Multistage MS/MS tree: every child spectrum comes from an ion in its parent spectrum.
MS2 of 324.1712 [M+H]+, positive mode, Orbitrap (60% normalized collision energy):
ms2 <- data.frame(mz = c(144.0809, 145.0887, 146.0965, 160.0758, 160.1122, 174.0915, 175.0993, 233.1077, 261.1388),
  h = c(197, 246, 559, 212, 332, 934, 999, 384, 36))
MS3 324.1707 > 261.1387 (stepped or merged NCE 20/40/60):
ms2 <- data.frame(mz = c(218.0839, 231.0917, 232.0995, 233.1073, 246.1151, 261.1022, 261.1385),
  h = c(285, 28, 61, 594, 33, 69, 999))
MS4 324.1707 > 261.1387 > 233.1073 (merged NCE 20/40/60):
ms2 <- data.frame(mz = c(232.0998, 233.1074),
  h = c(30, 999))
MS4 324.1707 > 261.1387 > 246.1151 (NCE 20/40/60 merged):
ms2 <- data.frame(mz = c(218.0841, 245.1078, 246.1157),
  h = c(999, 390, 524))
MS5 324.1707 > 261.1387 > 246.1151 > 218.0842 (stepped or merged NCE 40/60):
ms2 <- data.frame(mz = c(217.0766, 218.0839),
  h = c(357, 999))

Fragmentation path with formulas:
C19H22N3O2+ -(CH5NO2)-> C18H17N2+ -(C2H4)-> C16H13N2+
C19H22N3O2+ -(CH5NO2)-> C18H17N2+ -(CH3)-> C17H14N2+ -(C2H4)-> C15H10N2+
Which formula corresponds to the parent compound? C19H21N3O2
Report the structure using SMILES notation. Cc1ccc(NC2CCCN(c3ccccc3)C2=O)cc1C(N)=O
